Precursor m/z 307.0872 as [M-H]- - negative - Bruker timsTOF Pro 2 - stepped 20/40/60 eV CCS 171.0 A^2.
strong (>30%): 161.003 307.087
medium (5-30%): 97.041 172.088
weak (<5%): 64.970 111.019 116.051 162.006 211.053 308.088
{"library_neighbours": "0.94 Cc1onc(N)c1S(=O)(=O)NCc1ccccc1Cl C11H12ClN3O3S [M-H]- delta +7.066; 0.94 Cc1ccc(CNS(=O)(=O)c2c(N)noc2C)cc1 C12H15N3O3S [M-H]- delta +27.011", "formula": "C13H16N4O3S", "rdbe": "8", "smiles": "Cc1onc(N)c1S(=O)(=O)NCc1ccc2c(c1)CNC2"}
